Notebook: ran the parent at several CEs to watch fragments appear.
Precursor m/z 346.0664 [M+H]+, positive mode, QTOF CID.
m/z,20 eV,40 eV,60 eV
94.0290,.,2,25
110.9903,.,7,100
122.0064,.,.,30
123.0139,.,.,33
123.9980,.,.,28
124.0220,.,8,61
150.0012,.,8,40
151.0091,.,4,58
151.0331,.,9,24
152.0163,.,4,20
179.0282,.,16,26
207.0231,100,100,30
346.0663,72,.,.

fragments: 151.0091 C7H5NOS+, 150.0012 C7H4NOS+, 124.0220 C6H6NS+, 123.0139 C6H5NS+, 122.0064 C6H4NS+
formula: C16H12FN3O3S
smiles: O=C(CNC(=O)c1cnc(-c2ccco2)s1)Nc1ccc(F)cc1
name: N-(4-fluorophenyl)-2-{[2-(furan-2-yl)-1,3-thiazol-5-yl]formamido}acetamide
